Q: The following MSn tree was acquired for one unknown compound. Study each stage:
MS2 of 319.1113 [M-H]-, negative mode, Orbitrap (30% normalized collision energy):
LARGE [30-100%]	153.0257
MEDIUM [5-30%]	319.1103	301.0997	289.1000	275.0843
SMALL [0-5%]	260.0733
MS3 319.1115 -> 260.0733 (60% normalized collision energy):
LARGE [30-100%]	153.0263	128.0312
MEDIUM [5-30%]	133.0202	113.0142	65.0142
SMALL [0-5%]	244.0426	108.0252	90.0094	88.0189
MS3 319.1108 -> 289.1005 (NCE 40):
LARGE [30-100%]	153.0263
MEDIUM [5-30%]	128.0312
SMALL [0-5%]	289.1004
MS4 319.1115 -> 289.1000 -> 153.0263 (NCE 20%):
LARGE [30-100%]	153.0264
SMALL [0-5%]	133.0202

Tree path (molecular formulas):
C14H13F2N6O- -(C2H5NO)-> C12H8F2N5-
C14H13F2N6O- -(CH2O)-> C13H11F2N6-
Question: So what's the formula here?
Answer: C14H14F2N6O
Question: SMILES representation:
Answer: Cn1ncc2c(NCCO)nc(Nc3ccc(F)c(F)c3)nc21
